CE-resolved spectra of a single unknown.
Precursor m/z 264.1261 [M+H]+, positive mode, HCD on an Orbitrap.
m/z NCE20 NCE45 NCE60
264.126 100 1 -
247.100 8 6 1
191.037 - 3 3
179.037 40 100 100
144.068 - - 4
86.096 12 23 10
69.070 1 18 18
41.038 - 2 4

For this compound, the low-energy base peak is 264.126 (C14H19ClN3+) and the high-energy base peak is 179.037 (C9H8ClN2+).
{"fragments": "179.037 C9H8ClN2+; 86.096 C5H12N+; 69.070 C5H9+", "formula": "C14H18ClN3", "class": "Organoheterocyclic compounds > Quinolines and derivatives > Aminoquinolines and derivatives", "name": "Didesethyl Chloroquine", "smiles": "CC(CCCN)Nc1ccnc2cc(Cl)ccc12"}
